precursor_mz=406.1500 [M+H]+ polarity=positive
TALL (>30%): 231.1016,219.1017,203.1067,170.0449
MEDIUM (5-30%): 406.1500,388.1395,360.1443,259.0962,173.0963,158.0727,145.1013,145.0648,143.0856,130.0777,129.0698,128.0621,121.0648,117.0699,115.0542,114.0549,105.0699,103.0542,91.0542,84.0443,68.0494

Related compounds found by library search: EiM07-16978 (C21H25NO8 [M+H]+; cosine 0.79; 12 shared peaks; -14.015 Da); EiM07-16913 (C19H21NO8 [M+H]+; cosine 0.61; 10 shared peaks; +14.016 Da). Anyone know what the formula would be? C20H23NO8. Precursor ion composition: C20H24NO8+. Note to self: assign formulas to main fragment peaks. 231.1016 C14H15O3+; 219.1017 C13H15O3+; 203.1067 C13H15O2+; 170.0449 C7H8NO4+; 68.0494 C4H6N+. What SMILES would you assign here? CCCc1cc(=O)oc2c(C)c(OCC(=O)NC(CCC(=O)O)C(=O)O)ccc12. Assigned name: EiM07-16914. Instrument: Orbitrap ID-X, MSn scans merged into one pseudo-MS2. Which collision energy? NCE 20/30/40/60 merged.
